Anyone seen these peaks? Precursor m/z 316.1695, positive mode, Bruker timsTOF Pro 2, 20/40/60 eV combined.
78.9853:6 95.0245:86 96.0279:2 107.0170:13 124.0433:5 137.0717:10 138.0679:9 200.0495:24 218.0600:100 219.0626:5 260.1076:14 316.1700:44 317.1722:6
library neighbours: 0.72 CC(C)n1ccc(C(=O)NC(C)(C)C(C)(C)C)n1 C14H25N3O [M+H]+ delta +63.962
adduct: [M+H]+
candidate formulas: C14H25N3O3S (+1.8 ppm), C15H18FN7 (+4.6 ppm), C12H22FN7S (-6.1 ppm); 31 CHNOPSFCl formulas within 10 ppm
formula: C14H25N3O3S
name: N-tert-butyl-N-(2-methanesulfonylethyl)-1-(propan-2-yl)-1H-pyrazole-5-carboxamide
smiles: CC(C)(C)N(CCS(C)(=O)=O)C(=O)c1ccnn1C(C)C
